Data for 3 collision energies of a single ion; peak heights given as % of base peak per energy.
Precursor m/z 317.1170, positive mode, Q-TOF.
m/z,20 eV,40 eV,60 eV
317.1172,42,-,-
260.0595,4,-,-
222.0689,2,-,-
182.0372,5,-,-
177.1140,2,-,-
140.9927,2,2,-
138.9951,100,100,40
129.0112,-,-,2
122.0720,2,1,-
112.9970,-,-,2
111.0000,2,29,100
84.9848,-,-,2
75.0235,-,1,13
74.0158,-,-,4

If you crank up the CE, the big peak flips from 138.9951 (C7H4ClO+) to 111.0000 (C6H4Cl+).
In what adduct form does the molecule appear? [M+H]+. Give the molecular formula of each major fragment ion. 138.9951 C7H4ClO+; 111.0000 C6H4Cl+; 75.0235 C6H3+. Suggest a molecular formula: C16H17ClN4O. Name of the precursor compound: 2-[4-(4-chlorobenzoyl)-2-methylpiperazin-1-yl]pyrazine. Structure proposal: CC1CN(C(=O)c2ccc(Cl)cc2)CCN1c1cnccn1.
